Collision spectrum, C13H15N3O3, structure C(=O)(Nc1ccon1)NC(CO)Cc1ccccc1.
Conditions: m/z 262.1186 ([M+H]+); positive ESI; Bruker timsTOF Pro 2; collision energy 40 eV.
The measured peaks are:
85.0398 44 C3H5N2O+
91.0548 100 C7H7+
105.0703 7 C8H9+
111.0193 12 C4H3N2O2+
115.0554 16 C9H7+
117.0708 44 C9H9+
132.0818 2 C9H10N+
134.0960 3 C9H12N+
CCS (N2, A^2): 155.6
